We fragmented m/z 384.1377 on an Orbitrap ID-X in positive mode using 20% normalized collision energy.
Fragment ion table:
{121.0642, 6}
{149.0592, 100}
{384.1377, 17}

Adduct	[M+H]+
Formula	C20H21N3O3S
Smiles	c1(-c2nnc(C3CCN(C(=O)c4ccccc4OCC)CC3)o2)ccsc1
